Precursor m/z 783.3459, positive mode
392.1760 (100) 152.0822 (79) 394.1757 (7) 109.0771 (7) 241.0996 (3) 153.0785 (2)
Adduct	[2M+H]+
Neutral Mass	391.1678
Formula	C18H25N5O3S
Precursor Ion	C36H51N10O6S2+
Fragments	152.0822 C7H10N3O+; 109.0771 C6H9N2+
Rdbe	9
Smiles	CCn1ccnc1CNC(=O)N1CCc2c(cccc2S(=O)(=O)N(C)C)C1
Instrument	Bruker timsTOF Pro 2
Collision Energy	20/40/60 eV combined
Ccs	255.1
